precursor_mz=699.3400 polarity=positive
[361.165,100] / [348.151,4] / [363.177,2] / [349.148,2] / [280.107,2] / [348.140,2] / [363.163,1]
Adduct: [2M+Na]+
Formula: C19H22N4O2
Precursor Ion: C38H44N8NaO4+
Smiles: C1(n2cccn2)CCCN(C(=O)c2ccc3c(c2)CCN3C(C)=O)C1
Instrument: Bruker timsTOF Pro 2
Collision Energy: 20/40/60 eV combined
Ccs: 258.5
